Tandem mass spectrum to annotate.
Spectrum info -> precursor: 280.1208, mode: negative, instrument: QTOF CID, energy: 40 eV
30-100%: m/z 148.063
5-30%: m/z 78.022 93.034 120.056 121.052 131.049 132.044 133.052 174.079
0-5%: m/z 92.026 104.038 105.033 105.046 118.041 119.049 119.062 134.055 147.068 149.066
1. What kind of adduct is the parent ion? [M-H]-
2. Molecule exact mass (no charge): 281.1277
3. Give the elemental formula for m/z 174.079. C8H8N5-
4. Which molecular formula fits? C15H15N5O
5. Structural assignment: Cc1nnc2ccc(NCC3Cc4ccccc4O3)nn12
